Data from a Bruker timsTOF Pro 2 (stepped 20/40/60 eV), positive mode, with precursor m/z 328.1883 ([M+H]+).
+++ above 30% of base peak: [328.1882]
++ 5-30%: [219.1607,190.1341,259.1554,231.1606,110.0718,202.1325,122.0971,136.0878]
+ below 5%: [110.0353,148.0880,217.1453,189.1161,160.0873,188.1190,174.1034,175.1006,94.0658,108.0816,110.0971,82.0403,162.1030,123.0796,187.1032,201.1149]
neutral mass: 327.1808
precursor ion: C16H22N7O+
fragments: 259.1554 C14H19N4O+; 231.1606 C13H19N4+; 219.1607 C12H19N4+; 190.1341 C11H16N3+; 110.0718 C5H8N3+
formula: C16H21N7O
rdbe: 10
groups: amide, pyrrolidine
smiles: C1CC1c1n[nH]c(C2CN(C(=O)Cn3cncn3)CC2C2CC2)n1
